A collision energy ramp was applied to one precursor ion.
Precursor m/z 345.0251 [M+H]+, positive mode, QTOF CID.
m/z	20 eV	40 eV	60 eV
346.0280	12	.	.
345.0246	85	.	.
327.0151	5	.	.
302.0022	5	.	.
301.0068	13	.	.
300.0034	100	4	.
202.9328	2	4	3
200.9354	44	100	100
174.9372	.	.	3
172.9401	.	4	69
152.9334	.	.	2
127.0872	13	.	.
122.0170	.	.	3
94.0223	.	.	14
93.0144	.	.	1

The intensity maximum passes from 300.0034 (C12H12BrFNO2+) at low energy to 200.9354 (C7H3BrFO+) at high energy.
1. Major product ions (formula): 300.0034 C12H12BrFNO2+, 200.9354 C7H3BrFO+, 172.9401 C6H3BrF+, 127.0872 C6H11N2O+, 94.0223 C6H3F+
2. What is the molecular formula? C13H14BrFN2O3
3. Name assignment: 1-(4-bromo-2-fluorobenzoyl)-3-hydroxypiperidine-3-carboxamide
4. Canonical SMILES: c1c(Br)ccc(C(=O)N2CCCC(O)(C(N)=O)C2)c1F
